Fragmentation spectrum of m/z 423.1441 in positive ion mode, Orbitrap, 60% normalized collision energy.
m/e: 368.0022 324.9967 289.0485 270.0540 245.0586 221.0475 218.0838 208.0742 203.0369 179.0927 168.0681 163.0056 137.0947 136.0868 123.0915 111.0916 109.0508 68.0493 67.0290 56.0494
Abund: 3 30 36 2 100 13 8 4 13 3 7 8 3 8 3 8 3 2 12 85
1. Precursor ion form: [M+H]+
2. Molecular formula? C20H19ClN8O
3. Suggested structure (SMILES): Cc1nn(C)c(C)c1C=NNC(=O)c1nc2nc(-c3ccc(Cl)cc3)cc(C)n2n1
